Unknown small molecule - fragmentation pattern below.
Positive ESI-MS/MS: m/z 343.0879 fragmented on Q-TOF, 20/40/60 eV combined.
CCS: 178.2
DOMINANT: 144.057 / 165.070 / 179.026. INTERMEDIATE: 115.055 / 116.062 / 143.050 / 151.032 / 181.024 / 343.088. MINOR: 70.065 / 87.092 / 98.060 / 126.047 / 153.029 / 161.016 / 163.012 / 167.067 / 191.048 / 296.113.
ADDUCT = [M+H]+
FORMULA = C15H19ClN2O3S
SMILES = N1(C(=O)C2CC2c2ccc(Cl)cc2)CCC(NS(C)(=O)=O)C1
NAME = N-{1-[2-(4-chlorophenyl)cyclopropanecarbonyl]pyrrolidin-3-yl}methanesulfonamide
